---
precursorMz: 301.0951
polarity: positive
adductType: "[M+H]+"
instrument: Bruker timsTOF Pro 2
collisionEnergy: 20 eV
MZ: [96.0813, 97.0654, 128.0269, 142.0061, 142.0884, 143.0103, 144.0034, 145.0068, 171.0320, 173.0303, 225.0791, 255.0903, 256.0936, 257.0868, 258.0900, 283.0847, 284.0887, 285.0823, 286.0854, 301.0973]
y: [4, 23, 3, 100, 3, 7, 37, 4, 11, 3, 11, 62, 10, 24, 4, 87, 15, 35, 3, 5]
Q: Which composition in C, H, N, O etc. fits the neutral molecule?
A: C13H17ClN2O4
Q: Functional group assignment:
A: carboxylic acid, amide, aryl chloride
Q: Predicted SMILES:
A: Cn1cc(Cl)cc1C(=O)NCC1(C(=O)O)CCOCC1
